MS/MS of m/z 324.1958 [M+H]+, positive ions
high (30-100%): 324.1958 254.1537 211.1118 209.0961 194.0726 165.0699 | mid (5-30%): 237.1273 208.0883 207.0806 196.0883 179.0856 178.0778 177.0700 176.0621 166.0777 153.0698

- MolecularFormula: C21H25NO2
- Note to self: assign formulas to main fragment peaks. 254.1537 C17H20NO+, 237.1273 C17H17O+, 211.1118 C15H15O+, 209.0961 C15H13O+, 208.0883 C15H12O+, 194.0726 C14H10O+, 178.0778 C14H10+, 165.0699 C13H9+
- Single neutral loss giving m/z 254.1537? C4H6O
- Annotated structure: CCCC(=O)N1CCc2c(-c3ccc(OC)cc3)cccc2C1C
- Name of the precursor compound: 1-[5-(4-METHOXYPHENYL)-1-METHYL-1,2,3,4-TETRAHYDROISOQUINOLIN-2-YL]BUTAN-1-ONE
- Which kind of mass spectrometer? Orbitrap ID-X, MSn scans merged into one pseudo-MS2
- CE: merged NCE 20/30/40/45/60
